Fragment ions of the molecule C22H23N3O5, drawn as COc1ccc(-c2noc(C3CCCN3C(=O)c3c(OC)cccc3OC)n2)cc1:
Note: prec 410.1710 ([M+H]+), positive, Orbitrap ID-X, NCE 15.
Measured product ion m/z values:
| m/z | rel. int. |
|---|---|
| 165.0545 | 68 |
| 234.1123 | 100 |
| 262.1071 | 28 |
| 270.1122 | 4 |
| 410.1700 | 7 |
